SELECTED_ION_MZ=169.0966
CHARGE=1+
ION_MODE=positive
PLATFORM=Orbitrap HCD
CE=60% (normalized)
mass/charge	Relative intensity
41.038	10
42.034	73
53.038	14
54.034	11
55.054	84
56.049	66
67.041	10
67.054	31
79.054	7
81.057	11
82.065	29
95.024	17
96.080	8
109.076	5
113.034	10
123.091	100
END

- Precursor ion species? [M+H]+
- Neutral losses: CH2O2 (formic acid (or H2O + CO)) to 123.091, C2H4O2 (acetic acid) to 109.076
- Anyone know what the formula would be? C8H12N2O2
- Sum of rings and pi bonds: 4
- SMILES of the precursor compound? Cc1nn(CC(=O)O)c(C)c1C
